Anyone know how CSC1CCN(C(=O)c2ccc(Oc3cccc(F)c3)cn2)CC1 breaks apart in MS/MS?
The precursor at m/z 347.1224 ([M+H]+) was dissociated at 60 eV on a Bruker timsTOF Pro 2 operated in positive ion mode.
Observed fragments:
# big peaks (30-100%)
133.045, 188.051
# mid-size peaks (5-30%)
95.029, 140.050, 158.041, 160.056
# small peaks (0-5%)
109.045, 161.040, 170.041
CCS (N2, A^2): 185.4
